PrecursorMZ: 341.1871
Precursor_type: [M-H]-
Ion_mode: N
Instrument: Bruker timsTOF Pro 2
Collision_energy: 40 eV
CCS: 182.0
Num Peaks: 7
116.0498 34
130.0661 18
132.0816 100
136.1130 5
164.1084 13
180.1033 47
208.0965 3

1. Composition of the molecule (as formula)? C20H26N2O3
2. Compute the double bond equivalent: 9
3. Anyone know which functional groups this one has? carboxylic acid; amide; tertiary amine; benzene ring; pyrrolidine
4. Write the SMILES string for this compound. OC(=O)C1CC2CCCCC2N1CC(=O)N1c2ccccc2CC1C
